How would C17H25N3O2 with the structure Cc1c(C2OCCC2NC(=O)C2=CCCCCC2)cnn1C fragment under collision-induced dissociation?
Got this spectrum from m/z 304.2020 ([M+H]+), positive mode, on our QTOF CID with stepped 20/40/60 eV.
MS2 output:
tall, above 30% of base peak:
208.1336 [C12H18NO2+] / 164.1189 [C9H14N3+] / 123.0813 [C8H11O+] / 95.0862 [C7H11+]
medium, 5-30%:
304.2021 [C17H26N3O2+] / 182.1295 [C9H16N3O+] / 93.0705 [C7H9+] / 67.0546 [C5H7+]
